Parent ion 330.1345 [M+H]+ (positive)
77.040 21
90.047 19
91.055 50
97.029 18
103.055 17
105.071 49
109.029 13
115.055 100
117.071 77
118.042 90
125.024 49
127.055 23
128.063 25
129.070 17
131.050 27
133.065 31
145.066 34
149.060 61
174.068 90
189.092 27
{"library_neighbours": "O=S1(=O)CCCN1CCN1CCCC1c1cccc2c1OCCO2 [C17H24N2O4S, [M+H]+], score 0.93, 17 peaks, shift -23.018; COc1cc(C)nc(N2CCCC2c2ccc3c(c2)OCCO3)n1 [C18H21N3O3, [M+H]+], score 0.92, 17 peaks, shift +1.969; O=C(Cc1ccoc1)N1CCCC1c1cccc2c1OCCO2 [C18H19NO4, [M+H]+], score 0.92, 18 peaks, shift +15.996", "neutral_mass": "329.1263", "formula": "C18H19NO5", "precursor_ion": "C18H20NO5+", "diagnostic_ions": "91.055 = benzyl/tropylium", "smiles": "O=C(O)c1occc1CN1CCCC1c1cccc2c1OCCO2", "instrument": "Bruker timsTOF Pro 2", "collision_energy": "60 eV", "ccs": "167.3"}
